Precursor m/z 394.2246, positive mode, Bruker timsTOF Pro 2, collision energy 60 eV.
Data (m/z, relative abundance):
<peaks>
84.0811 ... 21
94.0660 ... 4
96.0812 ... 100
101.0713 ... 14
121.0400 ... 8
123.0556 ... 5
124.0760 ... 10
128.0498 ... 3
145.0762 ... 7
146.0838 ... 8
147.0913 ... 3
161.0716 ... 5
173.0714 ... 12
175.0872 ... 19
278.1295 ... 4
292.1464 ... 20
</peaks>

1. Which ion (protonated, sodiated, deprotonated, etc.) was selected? [M+H]+
2. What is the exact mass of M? 393.2165
3. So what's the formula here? C22H27N5O2
4. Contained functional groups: amide; tertiary amine; benzene ring; pyridine; piperidine
5. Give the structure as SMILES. CNC(=O)CN1CCC(Nc2ccc(C(=O)N3CCc4ccccc43)cn2)CC1
